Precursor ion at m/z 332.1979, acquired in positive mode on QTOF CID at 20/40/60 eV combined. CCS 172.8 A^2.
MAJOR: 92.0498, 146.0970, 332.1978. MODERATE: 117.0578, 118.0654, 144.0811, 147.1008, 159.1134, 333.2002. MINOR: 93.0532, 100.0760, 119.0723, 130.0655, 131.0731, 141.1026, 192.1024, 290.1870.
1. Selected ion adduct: [M+H]+
2. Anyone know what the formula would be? C18H25N3O3
3. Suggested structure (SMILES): CC(=O)NCC1CN(C(=O)C2(c3cccnc3)CCCC2)CCO1
